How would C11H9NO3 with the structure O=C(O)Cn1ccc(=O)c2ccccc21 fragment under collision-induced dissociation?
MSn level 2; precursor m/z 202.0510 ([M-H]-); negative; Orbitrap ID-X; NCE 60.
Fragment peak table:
strong (>30%): 52.0191 102.0350 128.0508 157.0536 158.0615
medium (5-30%): 55.0188 65.9984 130.0665 144.0456
